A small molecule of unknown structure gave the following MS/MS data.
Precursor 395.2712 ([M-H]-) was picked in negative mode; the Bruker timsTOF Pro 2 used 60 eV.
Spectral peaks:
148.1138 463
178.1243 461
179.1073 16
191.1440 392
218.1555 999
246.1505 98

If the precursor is [M-H]-, then M = 395.2712 + 1.0073 = 396.2785 Da.
Accurate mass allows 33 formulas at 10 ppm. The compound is C25H36N2O2 (+2.0 ppm, 9 rings plus double bonds).
What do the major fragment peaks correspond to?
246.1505 C15H20NO2-, loss of C10H15N
218.1555 C14H20NO-, loss of C11H15NO
191.1440 C13H19O-, loss of C12H16N2O
178.1243 C11H16NO-, loss of C14H19NO
148.1138 C10H14N-, loss of C15H21NO2
Observed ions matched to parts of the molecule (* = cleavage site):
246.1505 *C(=O)CCCNC(=O)C12CC3CC(CC(C3)C1)C2
218.1555 *CCCC(=O)Nc1c(C)cccc1C(C)C
178.1243 *NC(=O)C12CC3CC(CC(C3)C1)C2
148.1138 *Nc1c(C)cccc1C(C)C
Candidate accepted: Cc1cccc(C(C)C)c1NC(=O)CCCNC(=O)C12CC3CC(CC(C3)C1)C2, C25H36N2O2.
